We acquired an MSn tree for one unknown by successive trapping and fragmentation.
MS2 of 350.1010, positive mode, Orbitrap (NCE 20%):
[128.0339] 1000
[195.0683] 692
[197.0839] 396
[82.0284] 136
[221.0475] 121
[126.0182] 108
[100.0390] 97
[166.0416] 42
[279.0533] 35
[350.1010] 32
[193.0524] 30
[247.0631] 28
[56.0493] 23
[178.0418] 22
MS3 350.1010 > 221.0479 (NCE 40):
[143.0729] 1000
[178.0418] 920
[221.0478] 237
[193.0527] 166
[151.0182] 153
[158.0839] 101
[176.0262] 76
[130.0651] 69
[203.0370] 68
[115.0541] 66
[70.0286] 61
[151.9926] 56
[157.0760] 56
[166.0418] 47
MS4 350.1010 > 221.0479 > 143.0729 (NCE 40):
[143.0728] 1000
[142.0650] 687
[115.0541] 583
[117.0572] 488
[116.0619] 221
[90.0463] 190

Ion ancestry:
C15H17ClN5O3+ -(C4H7N3O2)-> C11H10ClN2O+ -(CHClNO)-> C10H9N+
Question: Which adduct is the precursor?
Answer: [M+H]+
Question: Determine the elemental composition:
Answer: C15H16ClN5O3
Question: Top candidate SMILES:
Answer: O=C(O)Cn1cc(C(=O)N2CCN(c3cccc(Cl)c3)CC2)nn1
